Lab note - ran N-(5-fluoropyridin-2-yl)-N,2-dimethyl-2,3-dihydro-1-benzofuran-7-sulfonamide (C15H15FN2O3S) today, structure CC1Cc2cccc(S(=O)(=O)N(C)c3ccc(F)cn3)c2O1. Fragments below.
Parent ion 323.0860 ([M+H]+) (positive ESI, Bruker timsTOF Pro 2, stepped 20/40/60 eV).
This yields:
INTENSE [> 30 %]:
105.0709	197.0281 [C9H9O3S+]	323.0869 [C15H16FN2O3S+]
MODERATE [5–30 %]:
77.0398	79.0554	97.0332	98.0411 [C5H5FN+]	103.0550	125.0519 [C6H6FN2+]	126.0594	133.0659	149.0605
